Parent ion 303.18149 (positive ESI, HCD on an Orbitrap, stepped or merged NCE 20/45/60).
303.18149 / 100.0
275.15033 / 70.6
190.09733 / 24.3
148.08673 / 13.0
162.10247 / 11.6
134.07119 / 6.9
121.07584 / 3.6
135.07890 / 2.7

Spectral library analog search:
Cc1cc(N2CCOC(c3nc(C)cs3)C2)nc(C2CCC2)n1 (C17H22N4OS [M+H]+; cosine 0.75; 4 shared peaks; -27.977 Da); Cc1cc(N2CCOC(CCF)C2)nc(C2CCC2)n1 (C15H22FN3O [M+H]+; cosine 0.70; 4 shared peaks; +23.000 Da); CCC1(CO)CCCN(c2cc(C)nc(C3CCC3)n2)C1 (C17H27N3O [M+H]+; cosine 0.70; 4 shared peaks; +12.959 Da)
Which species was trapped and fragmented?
[M+H]+
What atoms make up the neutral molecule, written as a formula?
C16H22N4O2
What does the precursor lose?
C2H4 (ethylene) to 275.15033
Tentative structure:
O=C(NC1CC1)C1CN(c2cc(C3CCC3)ncn2)CCO1
Name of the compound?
4-(6-cyclobutylpyrimidin-4-yl)-N-cyclopropylmorpholine-2-carboxamide
